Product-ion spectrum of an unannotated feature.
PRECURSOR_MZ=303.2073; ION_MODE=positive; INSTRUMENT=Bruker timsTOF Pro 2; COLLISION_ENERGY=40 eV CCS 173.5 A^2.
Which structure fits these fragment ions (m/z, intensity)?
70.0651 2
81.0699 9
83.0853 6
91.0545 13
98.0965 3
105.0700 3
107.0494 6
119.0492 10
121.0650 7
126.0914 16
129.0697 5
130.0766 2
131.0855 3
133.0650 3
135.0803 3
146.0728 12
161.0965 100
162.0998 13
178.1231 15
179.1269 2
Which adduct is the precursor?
[M+H]+
Which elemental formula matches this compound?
C18H26N2O2
Suggested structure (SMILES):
COc1ccccc1C1CCCN1C(=O)C1CCCC(N)C1
